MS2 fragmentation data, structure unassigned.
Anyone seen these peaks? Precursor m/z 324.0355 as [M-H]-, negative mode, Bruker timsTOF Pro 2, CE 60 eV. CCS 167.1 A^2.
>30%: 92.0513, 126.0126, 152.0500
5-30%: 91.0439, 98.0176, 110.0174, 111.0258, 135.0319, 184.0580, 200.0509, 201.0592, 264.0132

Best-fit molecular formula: C14H12FNO5S. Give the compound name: 4-(5-fluoro-2-methoxybenzenesulfonamido)benzoic acid. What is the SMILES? COc1ccc(F)cc1S(=O)(=O)Nc1ccc(C(=O)O)cc1.
